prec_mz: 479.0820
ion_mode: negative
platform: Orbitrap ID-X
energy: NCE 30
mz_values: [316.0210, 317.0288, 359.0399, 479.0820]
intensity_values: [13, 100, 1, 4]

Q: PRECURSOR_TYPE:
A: [M-H]-
Q: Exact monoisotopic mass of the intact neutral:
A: 480.0904
Q: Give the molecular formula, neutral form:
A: C21H20O13
Q: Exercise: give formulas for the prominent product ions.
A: 317.0288 C15H9O8-, 316.0210 C15H8O8-
Q: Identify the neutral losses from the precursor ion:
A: C6H10O5 (an anhydrohexose) to 317.0288
Q: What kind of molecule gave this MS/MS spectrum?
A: Flavonoids / Flavonoid glycosides
Q: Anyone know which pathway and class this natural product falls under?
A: Shikimates and Phenylpropanoids / Flavonoids
Q: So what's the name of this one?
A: Quercetagitrin
Q: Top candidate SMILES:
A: O=c1c(O)c(-c2ccc(O)c(O)c2)oc2cc(OC3OC(CO)C(O)C(O)C3O)c(O)c(O)c12
